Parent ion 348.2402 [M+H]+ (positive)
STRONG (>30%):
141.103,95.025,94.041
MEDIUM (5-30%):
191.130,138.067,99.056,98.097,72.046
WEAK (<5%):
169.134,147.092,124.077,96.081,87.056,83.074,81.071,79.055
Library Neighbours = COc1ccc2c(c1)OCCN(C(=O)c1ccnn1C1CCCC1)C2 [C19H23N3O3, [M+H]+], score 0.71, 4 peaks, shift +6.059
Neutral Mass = 347.2321
Candidate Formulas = C18H29N5O2 (+2.3 ppm), C17H34ClN3O2 (-3.0 ppm), C13H30ClN9 (+4.8 ppm); 13 CHNOPSFCl formulas within 10 ppm
Formula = C18H29N5O2
Fragments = 191.130 C10H15N4+, 141.103 C7H13N2O+, 138.067 C6H8N3O+, 99.056 C4H7N2O+, 98.097 C6H12N+, 95.025 C4H3N2O+, 94.041 C4H4N3+, 72.046 C3H6NO+
Groups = amide; urea; piperazine; pyrazole
Smiles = CN(C)C(=O)N1CCN(C(=O)c2ccnn2C2CCCC2)C(C)(C)C1
Instrument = Bruker timsTOF Pro 2
Collision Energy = 60 eV
Ccs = 181.9
